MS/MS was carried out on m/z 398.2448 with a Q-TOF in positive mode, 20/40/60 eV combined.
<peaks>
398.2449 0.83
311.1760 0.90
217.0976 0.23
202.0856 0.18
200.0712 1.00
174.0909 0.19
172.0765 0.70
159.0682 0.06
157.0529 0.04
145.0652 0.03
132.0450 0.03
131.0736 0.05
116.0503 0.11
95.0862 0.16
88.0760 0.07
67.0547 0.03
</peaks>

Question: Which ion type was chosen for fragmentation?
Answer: [M+H]+
Question: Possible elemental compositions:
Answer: C16H37ClN5O2P (+0.5 ppm), C23H31N3O3 (+2.5 ppm), C18H37FNO5P (-4.6 ppm), C17H32N7O2P (+5.1 ppm); 49 CHNOPSFCl formulas within 10 ppm
Question: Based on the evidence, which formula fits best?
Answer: C23H31N3O3
Question: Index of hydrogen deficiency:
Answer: 10
Question: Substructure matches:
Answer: amide, methoxy, tertiary amine, benzene ring, pyridine, morpholine
Question: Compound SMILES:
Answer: COc1ccc2nc(C)c(C(=O)NCC3(N4CCOCC4)CCCCC3)cc2c1
